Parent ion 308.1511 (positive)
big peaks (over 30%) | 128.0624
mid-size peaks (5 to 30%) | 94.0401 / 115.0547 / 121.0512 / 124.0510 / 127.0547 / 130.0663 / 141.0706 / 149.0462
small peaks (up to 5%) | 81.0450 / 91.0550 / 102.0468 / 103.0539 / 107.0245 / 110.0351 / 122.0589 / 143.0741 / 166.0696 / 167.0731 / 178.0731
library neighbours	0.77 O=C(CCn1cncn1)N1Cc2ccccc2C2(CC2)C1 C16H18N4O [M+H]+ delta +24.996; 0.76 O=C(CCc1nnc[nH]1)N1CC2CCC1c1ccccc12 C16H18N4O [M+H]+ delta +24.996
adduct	[M+H]+
formula	C17H17N5O
fragments	149.0462 C6H5N4O+; 128.0624 C10H8+; 115.0547 C9H7+
rdbe	12
smiles	N1(c2nc3c(cnn3C)c(=O)[nH]2)Cc2ccccc2C2(CC2)C1
instrument	Bruker timsTOF Pro 2
collision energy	60 eV
ccs	177.2
